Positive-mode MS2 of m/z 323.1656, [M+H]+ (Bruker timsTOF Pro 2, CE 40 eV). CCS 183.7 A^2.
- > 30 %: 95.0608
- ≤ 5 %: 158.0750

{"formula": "C14H22N6OS", "groups": "amide; tertiary amine; pyrazole", "smiles": "CC(C)Cc1nnc(NC(=O)CN(C)Cc2cnn(C)c2)s1", "name": "2-{methyl[(1-methyl-1H-pyrazol-4-yl)methyl]amino}-N-[5-(2-methylpropyl)-1,3,4-thiadiazol-2-yl]acetamide"}
